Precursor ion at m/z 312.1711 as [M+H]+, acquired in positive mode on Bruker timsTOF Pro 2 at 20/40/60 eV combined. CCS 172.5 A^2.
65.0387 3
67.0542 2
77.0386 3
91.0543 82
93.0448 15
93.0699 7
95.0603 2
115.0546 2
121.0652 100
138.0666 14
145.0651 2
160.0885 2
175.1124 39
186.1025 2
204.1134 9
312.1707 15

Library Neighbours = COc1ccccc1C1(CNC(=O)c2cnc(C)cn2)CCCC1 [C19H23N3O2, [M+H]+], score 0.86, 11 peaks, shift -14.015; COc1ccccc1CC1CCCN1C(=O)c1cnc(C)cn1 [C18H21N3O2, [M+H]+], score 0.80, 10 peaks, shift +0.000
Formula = C18H21N3O2
Fragments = 175.1124 C12H15O+, 121.0652 C8H9O+, 91.0543 C7H7+
Diagnostic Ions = 77.0386 = phenyl
Rdbe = 10
Smiles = COc1ccccc1C1(CNC(=O)c2cnc(C)cn2)CCC1
